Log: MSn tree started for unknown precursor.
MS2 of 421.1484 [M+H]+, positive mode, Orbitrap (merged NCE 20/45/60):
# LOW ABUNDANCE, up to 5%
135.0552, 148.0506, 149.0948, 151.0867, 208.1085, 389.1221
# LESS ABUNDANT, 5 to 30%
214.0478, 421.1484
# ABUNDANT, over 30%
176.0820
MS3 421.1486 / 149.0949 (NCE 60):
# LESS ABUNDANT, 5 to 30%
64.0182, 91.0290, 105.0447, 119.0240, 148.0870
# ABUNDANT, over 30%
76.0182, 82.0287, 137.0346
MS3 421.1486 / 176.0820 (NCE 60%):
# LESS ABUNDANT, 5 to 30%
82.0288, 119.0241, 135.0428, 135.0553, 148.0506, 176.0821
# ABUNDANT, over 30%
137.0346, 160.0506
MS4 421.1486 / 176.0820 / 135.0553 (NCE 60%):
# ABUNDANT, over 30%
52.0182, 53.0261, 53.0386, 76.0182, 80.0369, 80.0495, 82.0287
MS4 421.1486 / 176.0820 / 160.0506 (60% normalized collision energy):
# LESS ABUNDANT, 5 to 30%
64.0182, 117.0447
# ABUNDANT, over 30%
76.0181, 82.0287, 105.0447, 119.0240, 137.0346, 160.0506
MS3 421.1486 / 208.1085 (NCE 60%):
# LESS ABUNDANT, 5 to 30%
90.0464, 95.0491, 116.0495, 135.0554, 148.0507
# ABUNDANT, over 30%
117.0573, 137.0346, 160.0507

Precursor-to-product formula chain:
C20H20F3N4O3+, minus C12H9F3NO3 gives C8H11N3+
C20H20F3N4O3+, minus C11H10F3NO2 gives C9H10N3O+, minus C2H3N gives C7H7N2O+
C20H20F3N4O3+, minus C11H10F3NO2 gives C9H10N3O+, minus CH4 gives C8H6N3O+
C20H20F3N4O3+, minus C10H6F3NO gives C10H14N3O2+
1. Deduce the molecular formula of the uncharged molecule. C20H19F3N4O3
2. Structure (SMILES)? c1cc(N(C)CCOC)ncc1NC(=O)c1nc(-c2ccccc2)oc1C(F)(F)F
3. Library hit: DGAT1-IN-3
